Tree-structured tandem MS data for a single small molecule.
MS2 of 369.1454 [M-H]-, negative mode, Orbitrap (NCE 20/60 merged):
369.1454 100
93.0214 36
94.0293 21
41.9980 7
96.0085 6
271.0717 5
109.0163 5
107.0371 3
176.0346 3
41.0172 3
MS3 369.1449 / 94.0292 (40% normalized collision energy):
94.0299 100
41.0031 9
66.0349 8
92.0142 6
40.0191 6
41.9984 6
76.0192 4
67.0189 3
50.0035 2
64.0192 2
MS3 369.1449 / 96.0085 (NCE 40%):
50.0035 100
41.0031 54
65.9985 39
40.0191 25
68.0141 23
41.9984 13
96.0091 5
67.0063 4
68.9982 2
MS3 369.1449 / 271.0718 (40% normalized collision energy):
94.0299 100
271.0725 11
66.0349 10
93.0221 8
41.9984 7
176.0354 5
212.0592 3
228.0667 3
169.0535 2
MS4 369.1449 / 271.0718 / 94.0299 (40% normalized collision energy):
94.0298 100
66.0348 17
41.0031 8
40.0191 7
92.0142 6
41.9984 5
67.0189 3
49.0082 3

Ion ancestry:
C20H21N2O5-, minus C15H17NO4 gives C5H4NO-
C20H21N2O5-, minus C6H10O gives C14H11N2O4-, minus C9H7NO3 gives C5H4NO-
{"formula": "C20H22N2O5", "smiles": "COC(=O)c1ccc(NC(=O)c2ccnc(OCC3CCOCC3)c2)cc1"}
